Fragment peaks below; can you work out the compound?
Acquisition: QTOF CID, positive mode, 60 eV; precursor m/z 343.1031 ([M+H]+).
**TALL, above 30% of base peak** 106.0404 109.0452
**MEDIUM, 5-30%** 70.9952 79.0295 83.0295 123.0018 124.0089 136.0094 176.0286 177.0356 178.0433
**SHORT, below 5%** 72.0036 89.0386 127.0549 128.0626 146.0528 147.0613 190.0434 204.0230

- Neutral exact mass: 342.0951
- Which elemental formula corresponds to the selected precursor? C17H16FN4OS+
- Label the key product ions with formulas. 178.0433 C8H8N3S+; 136.0094 C6H4N2S+; 109.0452 C7H6F+
- What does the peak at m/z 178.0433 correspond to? C8H8N3S+
- Loss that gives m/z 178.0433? C9H8FNO
- Is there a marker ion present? 109.0452 = fluorobenzyl
- Formula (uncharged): C17H15FN4OS
- Equivalents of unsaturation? 12
- Predicted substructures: amide, benzene ring, thiazole, pyrimidine, aryl fluoride
- Proposed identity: N-[(2-fluorophenyl)methyl]-N,4-dimethyl-2-(pyrimidin-2-yl)-1,3-thiazole-5-carboxamide
- Identify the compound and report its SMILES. Cc1nc(-c2ncccn2)sc1C(=O)N(C)Cc1ccccc1F
